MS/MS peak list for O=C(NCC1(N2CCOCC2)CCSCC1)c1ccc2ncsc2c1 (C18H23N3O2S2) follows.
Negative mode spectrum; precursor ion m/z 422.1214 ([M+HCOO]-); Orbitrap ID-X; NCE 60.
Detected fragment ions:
major: 44.9979 177.0130 [C8H5N2OS-]
moderate: 41.9982 [CNO-] 96.9600 [HO4S-] 134.0070 [C7H4NS-]
minor: 58.9958 [C2H3S-] 152.1078 [C9H14NO-] 186.0959 [C9H16NOS-] 224.0008 342.1292 [C18H20N3O2S-] 376.1175 [C18H22N3O2S2-]
